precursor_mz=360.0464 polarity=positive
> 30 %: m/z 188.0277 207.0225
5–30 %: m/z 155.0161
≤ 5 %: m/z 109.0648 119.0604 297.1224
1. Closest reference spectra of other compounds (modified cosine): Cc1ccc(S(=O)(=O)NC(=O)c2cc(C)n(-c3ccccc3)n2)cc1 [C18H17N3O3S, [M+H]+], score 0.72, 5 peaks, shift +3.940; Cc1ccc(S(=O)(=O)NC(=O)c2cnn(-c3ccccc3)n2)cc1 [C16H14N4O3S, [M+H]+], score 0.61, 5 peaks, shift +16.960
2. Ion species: [M+H]+
3. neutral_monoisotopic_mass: 359.0398
4. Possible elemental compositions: C16H13N3O3S2 (-2.0 ppm), C10H19Cl2N5OS2 (-4.7 ppm), C19H7ClFN5 (+4.8 ppm); 71 CHNOPSFCl formulas within 5 ppm
5. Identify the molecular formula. C16H13N3O3S2
6. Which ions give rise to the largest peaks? 188.0277 C9H6N3S+, 155.0161 C7H7O2S+
7. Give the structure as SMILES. Cc1ccc(S(=O)(=O)NC(=O)c2csc(-c3ccccn3)n2)cc1
8. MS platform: Orbitrap ID-X
9. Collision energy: 20% (normalized)
